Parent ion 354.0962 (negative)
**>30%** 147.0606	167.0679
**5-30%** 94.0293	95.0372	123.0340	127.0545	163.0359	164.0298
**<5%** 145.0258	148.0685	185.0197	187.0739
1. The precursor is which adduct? [M-H]-
2. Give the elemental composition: C17H16F3NO4
3. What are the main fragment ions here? 167.0679 C10H9F2-, 163.0359 C10H5F2-, 147.0606 C10H8F-, 127.0545 C10H7-, 94.0293 C5H4NO-
4. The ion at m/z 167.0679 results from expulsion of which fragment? C7H6FNO4
5. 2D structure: CC(C)(CNC(=O)c1cc(C(=O)O)co1)c1ccc(C(F)(F)F)cc1
6. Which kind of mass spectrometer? Bruker timsTOF Pro 2
7. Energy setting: 60 eV
8. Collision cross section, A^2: 195.2
